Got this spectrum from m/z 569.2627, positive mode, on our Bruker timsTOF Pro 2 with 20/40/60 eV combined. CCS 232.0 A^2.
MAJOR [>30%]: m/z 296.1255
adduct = [2M+Na]+
formula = C16H19NO3
fragments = 296.1255 C16H19NNaO3+
